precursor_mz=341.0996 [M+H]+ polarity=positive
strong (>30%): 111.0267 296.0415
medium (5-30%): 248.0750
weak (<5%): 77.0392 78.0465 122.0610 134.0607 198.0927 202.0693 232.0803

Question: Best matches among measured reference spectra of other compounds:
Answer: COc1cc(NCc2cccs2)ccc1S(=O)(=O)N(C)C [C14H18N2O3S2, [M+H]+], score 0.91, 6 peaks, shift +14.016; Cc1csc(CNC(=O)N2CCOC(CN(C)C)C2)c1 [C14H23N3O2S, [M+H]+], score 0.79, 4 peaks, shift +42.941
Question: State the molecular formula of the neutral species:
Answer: C15H20N2O3S2
Question: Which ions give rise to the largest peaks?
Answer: 296.0415 C13H14NO3S2+, 111.0267 C6H7S+, 77.0392 C6H5+
Question: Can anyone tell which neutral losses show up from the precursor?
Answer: C2H7N (dimethylamine or ethylamine) to 296.0415
Question: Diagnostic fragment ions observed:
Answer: 77.0392 = phenyl
Question: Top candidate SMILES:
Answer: COc1cc(NCc2ccc(C)s2)ccc1S(=O)(=O)N(C)C
Question: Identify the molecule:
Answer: 2-methoxy-N,N-dimethyl-4-{[(5-methylthiophen-2-yl)methyl]amino}benzene-1-sulfonamide
Question: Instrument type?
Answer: Bruker timsTOF Pro 2
Question: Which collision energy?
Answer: 20/40/60 eV combined
Question: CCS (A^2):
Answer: 181.1
